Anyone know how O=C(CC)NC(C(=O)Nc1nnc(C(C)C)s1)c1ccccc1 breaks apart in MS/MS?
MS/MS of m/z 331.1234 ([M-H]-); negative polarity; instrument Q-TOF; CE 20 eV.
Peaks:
142.0445 79 C5H8N3S-
162.0925 6 C10H12NO-
174.0676 7
188.0713 50 C11H10NO2-
230.0938 6
275.0975 25 C13H15N4OS-
331.1238 100 C16H19N4O2S-
